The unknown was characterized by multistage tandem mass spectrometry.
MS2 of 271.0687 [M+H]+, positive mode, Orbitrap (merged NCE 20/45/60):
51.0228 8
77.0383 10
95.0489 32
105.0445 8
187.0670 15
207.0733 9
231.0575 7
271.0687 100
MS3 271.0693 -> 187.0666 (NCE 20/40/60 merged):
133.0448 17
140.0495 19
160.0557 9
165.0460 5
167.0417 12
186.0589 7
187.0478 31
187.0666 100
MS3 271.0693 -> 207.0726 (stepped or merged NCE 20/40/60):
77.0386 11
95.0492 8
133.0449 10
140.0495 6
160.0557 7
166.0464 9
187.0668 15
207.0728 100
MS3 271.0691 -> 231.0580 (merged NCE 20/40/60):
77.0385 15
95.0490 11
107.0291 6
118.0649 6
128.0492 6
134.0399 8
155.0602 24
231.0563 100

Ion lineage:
C12H10F3N2O2+ -(CH2F2O2)-> C11H8FN2+
C12H10F3N2O2+ -(CHFO2)-> C11H9F2N2+
C12H10F3N2O2+ -(F2H2)-> C12H8FN2O2+
1. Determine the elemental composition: C12H9F3N2O2
2. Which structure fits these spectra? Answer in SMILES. Cc1nn(-c2ccccc2)c(C(F)(F)F)c1C(=O)O
3. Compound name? 3-methyl-1-phenyl-5-(trifluoromethyl)-1H-pyrazole-4-carboxylic acid
